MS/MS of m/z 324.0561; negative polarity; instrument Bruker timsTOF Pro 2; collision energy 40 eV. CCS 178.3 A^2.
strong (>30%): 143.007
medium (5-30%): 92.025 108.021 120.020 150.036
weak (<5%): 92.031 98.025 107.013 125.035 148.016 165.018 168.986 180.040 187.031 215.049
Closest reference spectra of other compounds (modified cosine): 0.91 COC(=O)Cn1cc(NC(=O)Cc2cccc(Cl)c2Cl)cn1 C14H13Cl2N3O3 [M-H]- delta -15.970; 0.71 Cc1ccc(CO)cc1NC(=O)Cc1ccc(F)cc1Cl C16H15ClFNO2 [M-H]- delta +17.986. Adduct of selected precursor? [M-H]-. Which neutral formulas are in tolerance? C14H13ClFN3O3 (+1.3 ppm), C9H14Cl2FN7O (+4.0 ppm), C8H14ClFN7O2P (+4.5 ppm); 78 CHNOPSFCl formulas within 10 ppm. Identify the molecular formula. C14H13ClFN3O3. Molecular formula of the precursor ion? C14H12ClFN3O3-. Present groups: ester, amide, methoxy, benzene ring, pyrazole, aryl fluoride, aryl chloride. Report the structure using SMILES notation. COC(=O)Cn1cc(NC(=O)Cc2ccc(F)cc2Cl)cn1.
